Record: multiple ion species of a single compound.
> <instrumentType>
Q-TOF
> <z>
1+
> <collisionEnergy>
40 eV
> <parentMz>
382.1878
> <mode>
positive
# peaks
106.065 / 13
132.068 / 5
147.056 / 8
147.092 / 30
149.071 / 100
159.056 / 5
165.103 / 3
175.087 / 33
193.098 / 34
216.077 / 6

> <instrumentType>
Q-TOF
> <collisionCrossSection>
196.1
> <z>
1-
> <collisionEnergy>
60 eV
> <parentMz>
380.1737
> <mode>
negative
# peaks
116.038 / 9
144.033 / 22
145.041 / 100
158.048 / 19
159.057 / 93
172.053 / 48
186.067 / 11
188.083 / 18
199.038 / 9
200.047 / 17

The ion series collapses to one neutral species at 381.1805 from 382.1878 as [M+H]+; 381.1810 from 380.1737 as [M-H]-.
FORMULA	C20H23N5O3
FRAGMENTS	from the [M+H]+ precursor, 193.098 C10H13N2O2+; 175.087 C10H11N2O+; 149.071 C8H9N2O+; 147.092 C9H11N2+; 106.065 C7H8N+
SMILES	CC1Cc2c(nn(C)c2C(=O)N(C)Cc2nc3ccccc3c(=O)[nH]2)C(C)O1
